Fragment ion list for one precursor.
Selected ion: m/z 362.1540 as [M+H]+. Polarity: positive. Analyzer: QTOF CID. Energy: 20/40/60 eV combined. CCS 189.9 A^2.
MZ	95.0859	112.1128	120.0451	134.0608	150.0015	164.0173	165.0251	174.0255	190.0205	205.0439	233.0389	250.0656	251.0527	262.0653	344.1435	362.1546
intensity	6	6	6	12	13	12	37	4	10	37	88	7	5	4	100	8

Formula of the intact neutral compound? C18H23N3O3S
List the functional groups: amide, alcohol, methoxy, aniline nitrogen, benzene ring, pyrrolidine, thiazole
What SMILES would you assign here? COc1ccc(Nc2nc(C(=O)N3CCCC3C(C)(C)O)cs2)cc1
